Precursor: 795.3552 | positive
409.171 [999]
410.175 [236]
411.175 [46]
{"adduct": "[2M+Na]+", "formula": "C19H25F3N2O3", "instrument": "Bruker timsTOF Pro 2", "collision_energy": "40 eV", "ccs": "265.9"}
